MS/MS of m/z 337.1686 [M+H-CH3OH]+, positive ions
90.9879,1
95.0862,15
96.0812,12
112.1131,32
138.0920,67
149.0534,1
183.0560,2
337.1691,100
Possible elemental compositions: C19H29ClN2O3 (+2.4 ppm), C12H26ClFN8O2 (+6.5 ppm), C17H28ClF3N2O (+9.0 ppm), C19H26F2N2O3 (-9.8 ppm); 59 CHNOPSFCl formulas within 10 ppm
State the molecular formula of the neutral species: C19H29ClN2O3
Notes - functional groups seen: methoxy, urea, benzene ring, aryl chloride
Assigned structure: CCOc1ccc(Cl)cc1CCNC(=O)N1CCCC(C)(OC)CC1
Instrument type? Bruker timsTOF Pro 2
Collision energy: 20 eV
Collision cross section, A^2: 173.6
